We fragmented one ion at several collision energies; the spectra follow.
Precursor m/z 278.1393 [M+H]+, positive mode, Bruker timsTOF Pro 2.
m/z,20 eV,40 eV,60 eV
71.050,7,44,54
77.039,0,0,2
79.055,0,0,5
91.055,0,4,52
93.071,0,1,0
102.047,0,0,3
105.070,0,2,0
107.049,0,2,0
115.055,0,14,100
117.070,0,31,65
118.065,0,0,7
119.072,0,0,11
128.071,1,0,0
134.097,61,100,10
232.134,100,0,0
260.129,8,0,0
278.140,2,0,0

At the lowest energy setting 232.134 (C14H18NO2+) is the base peak; at the highest, 115.055 (C9H7+) is.
FRAGMENTS	232.134 C14H18NO2+, 134.097 C9H12N+, 117.070 C9H9+, 115.055 C9H7+, 91.055 C7H7+, 71.050 C4H7O+
FORMULA	C15H19NO4
SMILES	CC(CNC(=O)C1CCCO1)(C(=O)O)c1ccccc1
